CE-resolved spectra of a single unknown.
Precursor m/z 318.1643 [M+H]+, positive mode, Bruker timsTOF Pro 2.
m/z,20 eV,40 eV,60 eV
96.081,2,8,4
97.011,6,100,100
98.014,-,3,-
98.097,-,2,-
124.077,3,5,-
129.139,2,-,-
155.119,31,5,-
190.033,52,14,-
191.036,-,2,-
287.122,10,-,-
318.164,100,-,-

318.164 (C17H24N3OS+) is most intense at low collision energy but is overtaken by 97.011 (C5H5S+) at high collision energy.
FRAGMENTS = 287.122 C16H19N2OS+, 190.033 C10H8NOS+, 155.119 C8H15N2O+, 97.011 C5H5S+
FORMULA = C17H23N3OS
SMILES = CNCC1CCCN(C(=O)c2cccn2Cc2cccs2)C1
NAME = methyl[(1-{1-[(thiophen-2-yl)methyl]-1H-pyrrole-2-carbonyl}piperidin-3-yl)methyl]amine
